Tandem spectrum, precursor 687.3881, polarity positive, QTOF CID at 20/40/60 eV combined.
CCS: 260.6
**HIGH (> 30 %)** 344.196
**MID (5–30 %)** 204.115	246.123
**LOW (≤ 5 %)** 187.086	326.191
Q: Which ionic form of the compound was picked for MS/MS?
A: [2M+H]+
Q: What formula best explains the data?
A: C19H25N3O3
Q: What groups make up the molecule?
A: amide; alcohol; benzene ring; pyrazole
Q: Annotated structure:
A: Cn1c(CNC(=O)CC2(O)CCCCC2)cc(=O)n1-c1ccccc1
